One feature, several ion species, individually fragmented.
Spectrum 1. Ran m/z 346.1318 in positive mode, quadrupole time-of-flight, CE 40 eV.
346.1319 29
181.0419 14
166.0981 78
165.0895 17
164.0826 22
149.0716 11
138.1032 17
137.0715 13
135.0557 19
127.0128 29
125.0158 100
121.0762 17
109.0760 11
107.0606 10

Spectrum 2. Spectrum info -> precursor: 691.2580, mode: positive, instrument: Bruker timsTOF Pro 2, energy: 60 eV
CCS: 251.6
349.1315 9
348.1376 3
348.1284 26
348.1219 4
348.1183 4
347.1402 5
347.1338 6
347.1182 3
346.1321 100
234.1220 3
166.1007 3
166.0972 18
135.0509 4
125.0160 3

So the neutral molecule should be 345.1245 from 346.1318 as [M+H]+; 345.1254 from 691.2580 as [2M+H]+.
FORMULA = C18H20ClN3O2
FRAGMENTS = from the [2M+H]+ precursor, 346.1321 C18H21ClN3O2+; 234.1220 C12H16N3O2+; 166.0972 C8H12N3O+; 125.0160 C7H6Cl+
SMILES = C1Cc2nn(C)c(=O)cc2CN1C(=O)CCCc1ccccc1Cl
